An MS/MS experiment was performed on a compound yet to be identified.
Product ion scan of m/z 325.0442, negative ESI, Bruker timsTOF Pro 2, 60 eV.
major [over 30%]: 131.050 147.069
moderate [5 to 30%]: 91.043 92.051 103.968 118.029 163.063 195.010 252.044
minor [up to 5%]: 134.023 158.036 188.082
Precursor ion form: [M-H]-. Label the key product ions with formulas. 131.050 C9H7O-, 118.029 C7H4NO-, 92.051 C6H6N-. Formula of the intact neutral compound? C12H14N4O3S2. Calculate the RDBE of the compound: 8. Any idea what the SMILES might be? CCC(=O)Nc1ccc(S(=O)(=O)Nc2nnc(C)s2)cc1.
